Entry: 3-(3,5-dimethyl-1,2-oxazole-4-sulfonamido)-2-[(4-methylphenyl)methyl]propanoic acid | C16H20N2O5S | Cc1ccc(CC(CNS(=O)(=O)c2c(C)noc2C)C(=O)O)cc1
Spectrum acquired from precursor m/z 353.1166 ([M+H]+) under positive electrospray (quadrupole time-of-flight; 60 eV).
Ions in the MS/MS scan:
117.996  100 | 80.051  89 | 116.061  88 | 105.071  55 | 166.148  3
Collision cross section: 259.3
